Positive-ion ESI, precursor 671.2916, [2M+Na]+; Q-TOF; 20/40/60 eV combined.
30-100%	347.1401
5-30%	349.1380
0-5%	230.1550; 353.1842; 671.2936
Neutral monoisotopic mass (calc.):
324.1508
From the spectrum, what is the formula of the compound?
C16H24N2O3S
What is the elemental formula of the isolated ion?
C32H48N4NaO6S2+
